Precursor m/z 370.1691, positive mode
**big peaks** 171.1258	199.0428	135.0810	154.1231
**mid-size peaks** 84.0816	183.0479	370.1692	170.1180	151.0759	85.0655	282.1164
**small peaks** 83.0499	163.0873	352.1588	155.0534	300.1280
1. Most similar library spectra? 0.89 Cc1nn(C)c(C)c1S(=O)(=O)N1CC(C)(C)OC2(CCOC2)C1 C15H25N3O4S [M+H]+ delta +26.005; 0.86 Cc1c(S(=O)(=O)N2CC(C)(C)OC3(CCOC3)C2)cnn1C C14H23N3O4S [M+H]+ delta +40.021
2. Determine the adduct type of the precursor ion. [M+H]+
3. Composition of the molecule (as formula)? C18H27NO5S
4. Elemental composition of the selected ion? C18H28NO5S+
5. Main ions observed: 199.0428 C9H11O3S+, 171.1258 C9H17NO2+, 154.1231 C9H16NO+, 135.0810 C9H11O+, 84.0816 C5H10N+
6. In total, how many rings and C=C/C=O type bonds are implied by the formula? 6
7. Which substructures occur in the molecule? methoxy; sulfonamide; benzene ring; morpholine
8. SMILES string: C1COCC12CN(S(=O)(=O)c1c(C)cc(OC)cc1C)CC(C)(C)O2
9. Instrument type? Bruker timsTOF Pro 2
10. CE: 20 eV
11. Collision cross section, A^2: 180.9
